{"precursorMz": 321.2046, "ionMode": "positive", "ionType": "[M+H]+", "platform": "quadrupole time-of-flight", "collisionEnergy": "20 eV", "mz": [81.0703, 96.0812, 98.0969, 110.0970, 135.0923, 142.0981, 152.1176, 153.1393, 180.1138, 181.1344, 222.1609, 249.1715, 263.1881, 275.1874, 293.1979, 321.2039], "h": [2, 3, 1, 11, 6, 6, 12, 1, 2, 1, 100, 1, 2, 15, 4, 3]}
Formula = C15H24N6O2
Smiles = C1CCC(NCc2noc(C(C)C)n2)C(n2cc(CO)nn2)C1
